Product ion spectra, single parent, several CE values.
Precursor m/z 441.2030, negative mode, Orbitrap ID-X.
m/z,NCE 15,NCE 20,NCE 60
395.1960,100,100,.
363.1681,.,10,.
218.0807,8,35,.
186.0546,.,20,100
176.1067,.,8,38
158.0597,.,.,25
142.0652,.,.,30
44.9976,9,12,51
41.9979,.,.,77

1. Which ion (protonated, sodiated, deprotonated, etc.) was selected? [M+HCOO]-
2. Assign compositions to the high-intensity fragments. 395.1960 C23H27N2O4-, 44.9976 CHO2-, 41.9979 CNO-
3. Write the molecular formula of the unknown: C23H28N2O4
4. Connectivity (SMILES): COC(=O)CNC(=O)C(Cc1ccccc1)NC(=O)c1ccc(C(C)(C)C)cc1
